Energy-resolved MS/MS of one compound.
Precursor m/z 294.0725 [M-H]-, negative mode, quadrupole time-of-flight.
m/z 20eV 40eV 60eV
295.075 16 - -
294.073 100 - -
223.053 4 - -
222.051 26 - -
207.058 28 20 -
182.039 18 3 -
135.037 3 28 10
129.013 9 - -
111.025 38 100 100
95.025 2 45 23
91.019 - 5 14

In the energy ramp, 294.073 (C13H13FN3O2S-) starts as the base peak and 111.025 (C6H4FO-) ends as it.
fragments: 222.051 C10H9FN3S-, 182.039 C7H8N3OS-, 111.025 C6H4FO-, 91.019 C6H3O-
formula: C13H14FN3O2S
smiles: CCc1nnc(NC(=O)C(C)Oc2ccc(F)cc2)s1
